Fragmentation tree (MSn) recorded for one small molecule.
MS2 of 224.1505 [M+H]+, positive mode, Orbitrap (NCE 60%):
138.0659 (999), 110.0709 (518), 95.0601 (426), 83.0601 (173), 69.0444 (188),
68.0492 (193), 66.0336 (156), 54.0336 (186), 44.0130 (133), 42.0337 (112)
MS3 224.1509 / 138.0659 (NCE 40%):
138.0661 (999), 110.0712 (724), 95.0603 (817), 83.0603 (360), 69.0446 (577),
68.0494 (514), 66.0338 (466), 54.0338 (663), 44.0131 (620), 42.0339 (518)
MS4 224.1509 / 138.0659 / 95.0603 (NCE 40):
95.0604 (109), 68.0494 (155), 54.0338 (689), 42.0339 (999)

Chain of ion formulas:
C10H18N5O+, minus C4H10N2 gives C6H8N3O+, minus CHNO gives C5H7N2+
Question: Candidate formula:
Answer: C10H17N5O
Question: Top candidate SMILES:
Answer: Cn1cc(CN2CCC(N)C2)c(C(N)=O)n1
